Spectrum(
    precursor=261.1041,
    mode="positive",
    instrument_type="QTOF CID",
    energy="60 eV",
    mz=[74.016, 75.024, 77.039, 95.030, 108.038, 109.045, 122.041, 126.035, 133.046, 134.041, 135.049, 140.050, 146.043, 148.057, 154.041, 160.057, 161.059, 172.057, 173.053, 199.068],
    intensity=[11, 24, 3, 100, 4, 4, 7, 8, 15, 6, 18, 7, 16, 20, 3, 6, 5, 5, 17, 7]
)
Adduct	[M+H]+
Formula	C14H13FN2O2
Groups	carboxylic acid; benzene ring; pyrazole; aryl fluoride
Smiles	O=C(O)c1nn(-c2cccc(F)c2)c2c1CCCC2
